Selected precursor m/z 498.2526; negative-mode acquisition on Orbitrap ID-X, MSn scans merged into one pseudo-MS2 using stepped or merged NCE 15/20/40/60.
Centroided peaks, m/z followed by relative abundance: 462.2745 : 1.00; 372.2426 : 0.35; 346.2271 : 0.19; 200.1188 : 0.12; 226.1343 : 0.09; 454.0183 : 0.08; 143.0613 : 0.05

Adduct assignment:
[M+Cl]-
Formula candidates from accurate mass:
C28H37N3O3 (-0.6 ppm), C23H40F3N3OS (-2.6 ppm), C25H38FN3O4 (-3.1 ppm); 36 CHNOPSFCl formulas within 5 ppm
Formula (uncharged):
C28H37N3O3
Major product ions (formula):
462.2745 C28H36N3O3-; 226.1343 C14H16N3-; 200.1188 C12H14N3-
Compound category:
Organoheterocyclic compounds / Benzimidazoles
Name:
Bilastine
Any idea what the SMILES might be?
CCOCCn1c(C2CCN(CCc3ccc(C(C)(C)C(=O)O)cc3)CC2)nc2ccccc21
